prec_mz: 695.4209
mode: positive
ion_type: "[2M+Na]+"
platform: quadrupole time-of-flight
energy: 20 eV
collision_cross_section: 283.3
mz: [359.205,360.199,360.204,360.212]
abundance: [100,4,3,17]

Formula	C17H28N4O3
Fragments	359.205 C17H28N4NaO3+
